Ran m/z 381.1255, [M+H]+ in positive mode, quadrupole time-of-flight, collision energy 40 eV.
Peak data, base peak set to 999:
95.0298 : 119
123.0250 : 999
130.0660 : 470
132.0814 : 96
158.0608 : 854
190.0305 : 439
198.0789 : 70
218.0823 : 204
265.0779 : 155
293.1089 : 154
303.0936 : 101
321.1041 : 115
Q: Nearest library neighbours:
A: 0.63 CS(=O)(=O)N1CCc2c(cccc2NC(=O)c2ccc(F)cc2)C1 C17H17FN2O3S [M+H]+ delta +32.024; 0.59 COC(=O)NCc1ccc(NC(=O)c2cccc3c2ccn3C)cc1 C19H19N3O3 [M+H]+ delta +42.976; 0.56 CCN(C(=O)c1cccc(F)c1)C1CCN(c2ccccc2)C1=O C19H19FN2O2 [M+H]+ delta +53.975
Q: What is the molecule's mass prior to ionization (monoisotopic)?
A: 380.1172
Q: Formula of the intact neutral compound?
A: C21H17FN2O4
Q: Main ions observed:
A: 293.1089 C18H14FN2O+; 265.0779 C16H10FN2O+; 190.0305 C10H5FNO2+
Q: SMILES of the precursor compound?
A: O=C(OC)C1CCN(C(=O)c2cc(-c3ccc(F)cc3)on2)c2ccccc21
Q: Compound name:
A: methyl 1-[5-(4-fluorophenyl)-1,2-oxazole-3-carbonyl]-1,2,3,4-tetrahydroquinoline-4-carboxylate
